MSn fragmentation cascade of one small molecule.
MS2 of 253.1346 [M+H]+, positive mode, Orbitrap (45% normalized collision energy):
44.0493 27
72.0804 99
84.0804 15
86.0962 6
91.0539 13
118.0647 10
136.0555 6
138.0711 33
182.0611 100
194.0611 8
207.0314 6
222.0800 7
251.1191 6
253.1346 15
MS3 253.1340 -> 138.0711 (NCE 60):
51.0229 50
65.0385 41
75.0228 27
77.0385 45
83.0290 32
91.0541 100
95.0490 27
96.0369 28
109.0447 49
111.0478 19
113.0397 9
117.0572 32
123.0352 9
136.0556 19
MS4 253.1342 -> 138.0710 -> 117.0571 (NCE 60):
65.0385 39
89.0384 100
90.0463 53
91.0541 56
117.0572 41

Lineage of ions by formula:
C13H18FN2O2+ -(C5H9NO2)-> C8H9FN+ -(FH2)-> C8H7N+
1. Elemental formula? C13H17FN2O2
2. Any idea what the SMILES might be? CCN1CCN(c2ccc(C(=O)O)cc2F)CC1
